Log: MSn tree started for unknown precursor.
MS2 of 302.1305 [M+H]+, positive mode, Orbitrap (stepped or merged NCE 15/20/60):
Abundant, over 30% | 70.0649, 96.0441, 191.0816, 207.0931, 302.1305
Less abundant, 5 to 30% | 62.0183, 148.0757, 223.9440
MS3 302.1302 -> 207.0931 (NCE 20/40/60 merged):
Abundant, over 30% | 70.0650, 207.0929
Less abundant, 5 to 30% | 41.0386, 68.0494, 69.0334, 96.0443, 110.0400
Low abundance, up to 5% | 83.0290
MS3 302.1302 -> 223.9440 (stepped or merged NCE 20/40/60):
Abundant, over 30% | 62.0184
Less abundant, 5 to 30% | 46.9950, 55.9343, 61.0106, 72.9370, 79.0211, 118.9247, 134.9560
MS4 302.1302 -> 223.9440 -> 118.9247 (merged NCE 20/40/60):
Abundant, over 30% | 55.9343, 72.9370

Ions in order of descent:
C16H17FN3O2+ -(C5H5NO)-> C11H12FN2O+
Formula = C16H16FN3O2
Smiles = O=C(Nc1ccc(F)cc1)N1CCC(Oc2ccccn2)C1
